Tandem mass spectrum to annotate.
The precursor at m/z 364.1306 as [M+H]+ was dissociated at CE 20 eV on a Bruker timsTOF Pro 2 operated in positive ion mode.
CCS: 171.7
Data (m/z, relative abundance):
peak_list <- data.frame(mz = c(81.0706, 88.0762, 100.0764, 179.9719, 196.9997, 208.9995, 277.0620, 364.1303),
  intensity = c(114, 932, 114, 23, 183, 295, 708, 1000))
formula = C15H20F3N3O2S
smiles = CC1(N2CCOCC2)CCN(C(=O)c2ncsc2C(F)(F)F)CC1
